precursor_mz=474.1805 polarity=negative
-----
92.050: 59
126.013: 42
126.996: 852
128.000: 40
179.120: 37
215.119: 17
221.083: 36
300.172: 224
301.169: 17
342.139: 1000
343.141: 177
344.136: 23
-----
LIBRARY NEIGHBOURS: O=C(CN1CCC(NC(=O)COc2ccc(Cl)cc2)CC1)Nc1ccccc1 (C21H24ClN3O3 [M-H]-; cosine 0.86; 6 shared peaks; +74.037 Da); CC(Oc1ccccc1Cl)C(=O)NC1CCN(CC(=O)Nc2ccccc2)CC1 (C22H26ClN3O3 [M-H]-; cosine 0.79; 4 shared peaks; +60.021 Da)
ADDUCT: [M+HCOO]-
FORMULA: C23H28ClN3O3
FRAGMENTS: 342.139 C19H21ClN3O-; 300.172 C17H22N3O2-; 126.996 C6H4ClO-; 92.050 C6H6N-
SMILES: O(c1ccc(Cl)cc1)C(C)(C)C(=O)NC1CCN(CC(=O)Nc2ccccc2)CC1
INSTRUMENT: Bruker timsTOF Pro 2
COLLISION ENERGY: 40 eV
CCS: 218.1
